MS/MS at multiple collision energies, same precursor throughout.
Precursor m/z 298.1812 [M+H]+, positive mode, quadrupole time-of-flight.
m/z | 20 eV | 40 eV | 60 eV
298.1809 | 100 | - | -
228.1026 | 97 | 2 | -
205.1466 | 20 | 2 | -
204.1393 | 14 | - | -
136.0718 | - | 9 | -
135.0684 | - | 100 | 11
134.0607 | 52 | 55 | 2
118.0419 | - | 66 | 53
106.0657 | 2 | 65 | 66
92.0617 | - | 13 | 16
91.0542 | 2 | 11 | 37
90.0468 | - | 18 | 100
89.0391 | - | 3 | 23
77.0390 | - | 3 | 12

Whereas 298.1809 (C19H24NO2+) is the most intense fragment under gentle conditions, 90.0468 (C7H6+) prevails under harsh ones.
Fragments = 228.1026 C14H14NO2+, 205.1466 C13H19NO+, 204.1393 C13H18NO+, 135.0684 C8H9NO+, 134.0607 C8H8NO+, 118.0419 C8H6O+, 106.0657 C7H8N+, 92.0617 C7H8+
Formula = C19H23NO2
Smiles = CC(C)C(C)NC(=O)c1ccc(COc2ccccc2)cc1
